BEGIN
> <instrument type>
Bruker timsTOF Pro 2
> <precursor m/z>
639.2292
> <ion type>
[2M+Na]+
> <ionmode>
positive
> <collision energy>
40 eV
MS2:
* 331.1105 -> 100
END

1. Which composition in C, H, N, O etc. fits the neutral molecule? C15H20N2O3S
2. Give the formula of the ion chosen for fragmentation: C30H40N4NaO6S2+
